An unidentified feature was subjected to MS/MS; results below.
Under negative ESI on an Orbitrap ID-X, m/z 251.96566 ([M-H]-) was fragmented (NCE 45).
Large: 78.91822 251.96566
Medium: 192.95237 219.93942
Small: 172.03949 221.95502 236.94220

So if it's [M-H]-, the molecule itself is 251.96566 + 1.0073 = 252.9729 Da.
Allowing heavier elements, C10H8BrNO2 fits at -3.6 ppm (RDBE 7).
Assigned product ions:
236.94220 C9H4BrNO2-, loss of a methyl radical (CH3)
219.93942 C9H3BrNO-, loss of methanol (CH4O)
192.95237 C8H4BrN-, loss of C2H3O2
78.91822 Br-, loss of C10H7NO2; bromide
To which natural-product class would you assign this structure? Alkaloids > Tryptophan alkaloids
These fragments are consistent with Methyl 6-bromo-1H-indole-3-carboxylate, C10H8BrNO2 (COC(=O)c1c[nH]c2cc(Br)ccc12).
